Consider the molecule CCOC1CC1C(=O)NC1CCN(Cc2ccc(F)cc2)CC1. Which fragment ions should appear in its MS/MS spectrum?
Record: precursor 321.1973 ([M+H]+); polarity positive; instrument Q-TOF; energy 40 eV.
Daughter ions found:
big peaks [30-100%]: m/z 109.046 [C7H6F+]
mid-size peaks [5-30%]: m/z 192.119 [C12H15FN+] 85.029 [C4H5O2+]
small peaks [0-5%]: m/z 190.103 [C12H13FN+] 83.030
CCS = 179.8
